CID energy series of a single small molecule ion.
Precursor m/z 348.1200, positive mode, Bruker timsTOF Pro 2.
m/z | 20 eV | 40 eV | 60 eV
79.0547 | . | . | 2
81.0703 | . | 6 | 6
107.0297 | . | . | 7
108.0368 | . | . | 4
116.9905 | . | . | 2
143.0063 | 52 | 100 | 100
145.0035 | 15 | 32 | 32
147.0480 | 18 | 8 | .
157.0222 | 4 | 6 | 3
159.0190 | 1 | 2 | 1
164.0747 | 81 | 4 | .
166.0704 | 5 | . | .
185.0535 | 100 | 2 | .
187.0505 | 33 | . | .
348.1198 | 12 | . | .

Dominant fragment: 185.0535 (C10H11ClF+) at low energy, 143.0063 (C7H5ClF+) at high energy.
ADDUCT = [M+H]+
FORMULA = C16H23ClFNO2S
SMILES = CC(C)C(NCC1CCS(=O)(=O)CC1)c1ccc(Cl)cc1F
